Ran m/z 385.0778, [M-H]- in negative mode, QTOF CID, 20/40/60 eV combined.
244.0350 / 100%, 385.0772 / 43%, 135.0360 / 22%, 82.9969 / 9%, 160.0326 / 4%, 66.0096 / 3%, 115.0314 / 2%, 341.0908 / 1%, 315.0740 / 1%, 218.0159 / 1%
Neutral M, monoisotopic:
386.0849
Which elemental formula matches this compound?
C18H15FN4O3S
Annotate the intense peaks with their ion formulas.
244.0350 C12H7FN3S-; 160.0326 C8H3FN3-
Top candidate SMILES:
C1CCN(C(=O)c2nc(-c3cccs3)n(-c3cccc(F)c3)n2)C1C(=O)O
Library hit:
(2R)-1-[1-(3-fluorophenyl)-5-(thiophen-2-yl)-1H-1,2,4-triazole-3-carbonyl]pyrrolidine-2-carboxylic acid
